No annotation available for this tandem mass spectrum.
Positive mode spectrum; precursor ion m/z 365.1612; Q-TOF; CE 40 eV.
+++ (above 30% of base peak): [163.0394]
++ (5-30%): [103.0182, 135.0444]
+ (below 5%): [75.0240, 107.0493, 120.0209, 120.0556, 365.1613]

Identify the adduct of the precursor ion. [M+H]+
Monoisotopic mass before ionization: 364.1535
Assign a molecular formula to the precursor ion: C20H21N4O3+
Which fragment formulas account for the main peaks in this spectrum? 163.0394 C9H7O3+; 135.0444 C8H7O2+; 103.0182 C7H3O+
Determine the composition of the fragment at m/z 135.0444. C8H7O2+
The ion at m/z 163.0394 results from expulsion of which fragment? C11H14N4
Identify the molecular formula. C20H20N4O3
Rings/DBs: 13
Groups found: ester; amide; methoxy; benzene ring; pyridine; piperidine
Enter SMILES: c12ccccn1c(C1CCN(C(=O)c3ccc(C(=O)OC)cc3)CC1)nn2
